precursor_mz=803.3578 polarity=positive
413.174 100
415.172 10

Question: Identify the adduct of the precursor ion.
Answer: [2M+Na]+
Question: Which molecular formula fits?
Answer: C18H26N6O2S
Question: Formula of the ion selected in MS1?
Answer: C36H52N12NaO4S2+
Question: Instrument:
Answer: Bruker timsTOF Pro 2
Question: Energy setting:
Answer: 20/40/60 eV combined
Question: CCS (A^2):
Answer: 286.6
